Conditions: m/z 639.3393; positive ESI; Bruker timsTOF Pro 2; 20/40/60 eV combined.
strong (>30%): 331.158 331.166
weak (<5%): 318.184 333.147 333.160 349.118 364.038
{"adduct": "[2M+Na]+", "formula": "C16H24N2O4"}
